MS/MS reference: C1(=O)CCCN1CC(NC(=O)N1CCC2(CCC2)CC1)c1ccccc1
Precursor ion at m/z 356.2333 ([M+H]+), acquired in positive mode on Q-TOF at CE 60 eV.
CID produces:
> 30 %: [120.081 [C8H10N+],126.128 [C8H16N+],160.113 [C11H14N+],188.109 [C12H14NO+]]
5–30 %: [91.055 [C7H7+],105.070 [C8H9+],132.082 [C9H10N+],170.097 [C12H12N+]]
